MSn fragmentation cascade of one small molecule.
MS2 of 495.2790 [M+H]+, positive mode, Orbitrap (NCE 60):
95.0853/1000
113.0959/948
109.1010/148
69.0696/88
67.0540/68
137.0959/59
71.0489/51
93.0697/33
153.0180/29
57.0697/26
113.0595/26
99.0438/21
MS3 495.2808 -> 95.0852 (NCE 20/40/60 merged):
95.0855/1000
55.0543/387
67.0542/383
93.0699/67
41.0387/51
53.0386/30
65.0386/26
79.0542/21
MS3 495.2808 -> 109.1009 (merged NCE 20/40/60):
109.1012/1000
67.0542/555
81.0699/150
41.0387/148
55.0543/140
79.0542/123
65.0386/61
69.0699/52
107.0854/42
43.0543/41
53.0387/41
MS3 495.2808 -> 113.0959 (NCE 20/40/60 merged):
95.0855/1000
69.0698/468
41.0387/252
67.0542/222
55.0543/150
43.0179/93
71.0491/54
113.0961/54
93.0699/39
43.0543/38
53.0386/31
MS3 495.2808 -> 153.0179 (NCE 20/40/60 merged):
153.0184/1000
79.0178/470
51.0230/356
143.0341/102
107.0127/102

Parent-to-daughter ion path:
C23H43O11+ -(C16H32O11)-> C7H11+
C23H43O11+ -(C15H30O11)-> C8H13+
C23H43O11+ -(C16H30O10)-> C7H13O+
C23H43O11+ -(C16H38O7)-> C7H5O4+
Provide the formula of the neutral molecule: C23H42O11. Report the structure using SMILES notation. CCC(C)C(CC(O)CC(=O)O)OC(=O)CC(O)CC(OC1OC(CO)C(O)C1O)C(C)CC.
